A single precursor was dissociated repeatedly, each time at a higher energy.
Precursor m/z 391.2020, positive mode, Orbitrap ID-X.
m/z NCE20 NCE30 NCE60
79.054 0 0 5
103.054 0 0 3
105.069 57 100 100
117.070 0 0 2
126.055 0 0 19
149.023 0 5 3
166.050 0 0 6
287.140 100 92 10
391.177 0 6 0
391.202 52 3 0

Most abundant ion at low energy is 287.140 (C16H19N2O3+); at high energy it is 105.069 (C8H9+).
- In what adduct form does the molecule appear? [M+H]+
- What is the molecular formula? C24H26N2O3
- Structural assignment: Cc1ccc(COc2cn(CC(=O)NCCc3ccccc3)c(C)cc2=O)cc1
